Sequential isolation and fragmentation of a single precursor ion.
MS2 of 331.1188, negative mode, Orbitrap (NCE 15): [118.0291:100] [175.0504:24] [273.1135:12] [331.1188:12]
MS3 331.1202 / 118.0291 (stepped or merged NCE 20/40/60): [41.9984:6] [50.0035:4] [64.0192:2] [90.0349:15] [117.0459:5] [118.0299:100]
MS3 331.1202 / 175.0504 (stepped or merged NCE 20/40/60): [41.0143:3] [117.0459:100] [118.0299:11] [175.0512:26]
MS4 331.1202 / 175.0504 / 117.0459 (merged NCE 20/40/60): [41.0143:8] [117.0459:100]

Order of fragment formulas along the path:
C19H15N4O2-, minus C12H11N3O gives C7H4NO-
C19H15N4O2-, minus C10H8N2 gives C9H7N2O2-, minus C2H2O2 gives C7H5N2-
{"adduct": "[M-H]-", "formula": "C19H16N4O2", "smiles": "C(#N)c1ccccc1OCC(=O)NN=Cc1cn(C)c2ccccc12"}
